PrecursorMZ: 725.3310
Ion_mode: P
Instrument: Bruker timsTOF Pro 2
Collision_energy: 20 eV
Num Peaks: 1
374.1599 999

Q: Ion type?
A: [2M+Na]+
Q: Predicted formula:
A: C19H21N5O2
Q: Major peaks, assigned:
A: 374.1599 C19H21N5NaO2+
